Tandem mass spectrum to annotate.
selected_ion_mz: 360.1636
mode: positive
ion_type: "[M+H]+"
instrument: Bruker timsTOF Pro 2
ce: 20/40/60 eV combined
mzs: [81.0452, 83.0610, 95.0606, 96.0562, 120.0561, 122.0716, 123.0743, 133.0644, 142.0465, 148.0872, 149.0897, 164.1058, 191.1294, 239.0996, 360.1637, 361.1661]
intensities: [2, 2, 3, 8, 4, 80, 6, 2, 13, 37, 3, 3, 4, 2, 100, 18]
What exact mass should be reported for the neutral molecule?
359.1558
What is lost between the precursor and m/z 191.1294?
C8H5F2NO
Molecular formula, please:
C18H19F2N5O
Structure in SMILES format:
O=C1C(N2CCN(c3cccnn3)CC2)CCN1c1c(F)cccc1F
